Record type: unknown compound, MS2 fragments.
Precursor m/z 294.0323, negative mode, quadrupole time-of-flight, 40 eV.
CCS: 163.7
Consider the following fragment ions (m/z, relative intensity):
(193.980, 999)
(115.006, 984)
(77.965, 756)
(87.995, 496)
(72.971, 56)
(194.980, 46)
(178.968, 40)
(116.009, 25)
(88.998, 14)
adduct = [M-H]-
formula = C9H14ClN3O4S
groups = carboxylic acid, sulfonamide, pyrazole, aryl chloride
smiles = CC(C)C(NS(=O)(=O)c1c(Cl)cnn1C)C(=O)O
name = (2R)-2-(4-chloro-1-methyl-1H-pyrazole-5-sulfonamido)-3-methylbutanoic acid
